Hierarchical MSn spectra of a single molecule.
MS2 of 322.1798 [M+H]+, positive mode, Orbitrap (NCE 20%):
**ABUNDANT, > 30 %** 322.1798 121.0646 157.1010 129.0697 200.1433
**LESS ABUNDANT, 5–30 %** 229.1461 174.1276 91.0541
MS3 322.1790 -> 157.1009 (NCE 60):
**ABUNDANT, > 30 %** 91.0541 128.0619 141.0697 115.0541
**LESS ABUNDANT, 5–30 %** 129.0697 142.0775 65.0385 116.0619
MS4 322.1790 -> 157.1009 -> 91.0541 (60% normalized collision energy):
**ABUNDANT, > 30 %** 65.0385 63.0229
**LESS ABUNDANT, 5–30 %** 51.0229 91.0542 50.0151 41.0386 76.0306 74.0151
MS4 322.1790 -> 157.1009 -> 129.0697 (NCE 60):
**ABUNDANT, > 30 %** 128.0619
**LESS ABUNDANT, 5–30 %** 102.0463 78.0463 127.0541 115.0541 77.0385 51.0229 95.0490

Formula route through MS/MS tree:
C21H24NO2+ -(C9H11NO2)-> C12H13+ -(C5H6)-> C7H7+
C21H24NO2+ -(C9H11NO2)-> C12H13+ -(C2H4)-> C10H9+
formula: C21H23NO2
smiles: C1C(c2ccccc2)CC12CN(C(=O)C(C)Oc1ccccc1)C2
